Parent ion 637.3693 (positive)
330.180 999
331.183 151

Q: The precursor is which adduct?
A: [2M+Na]+
Q: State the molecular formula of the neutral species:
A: C16H25N3O3
Q: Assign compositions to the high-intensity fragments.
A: 330.180 C16H25N3NaO3+
Q: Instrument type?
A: Bruker timsTOF Pro 2
Q: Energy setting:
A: 40 eV
Q: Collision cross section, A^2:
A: 254.8
